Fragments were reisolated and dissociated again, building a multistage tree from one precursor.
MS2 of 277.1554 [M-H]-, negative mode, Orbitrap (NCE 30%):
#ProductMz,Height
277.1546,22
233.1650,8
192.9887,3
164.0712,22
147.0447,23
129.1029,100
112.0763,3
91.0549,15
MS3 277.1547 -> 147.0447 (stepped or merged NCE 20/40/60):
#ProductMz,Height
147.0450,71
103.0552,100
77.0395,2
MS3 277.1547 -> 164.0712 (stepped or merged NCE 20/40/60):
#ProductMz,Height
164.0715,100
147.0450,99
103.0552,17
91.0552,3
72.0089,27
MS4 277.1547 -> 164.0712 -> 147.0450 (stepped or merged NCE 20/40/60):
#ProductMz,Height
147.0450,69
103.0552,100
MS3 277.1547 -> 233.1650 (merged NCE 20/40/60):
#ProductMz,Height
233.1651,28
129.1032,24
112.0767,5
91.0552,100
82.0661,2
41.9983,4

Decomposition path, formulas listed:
C15H21N2O3- -(C6H14N2O)-> C9H7O2-
C15H21N2O3- -(C6H11NO)-> C9H10NO2- -(H3N)-> C9H7O2-
C15H21N2O3- -(CO2)-> C14H21N2O-
formula	C15H22N2O3
class	Amino acids, peptides, and analogues
smiles	CC(C)CC(N)C(=O)NC(Cc1ccccc1)C(=O)O
name	H-leu-phe-oh
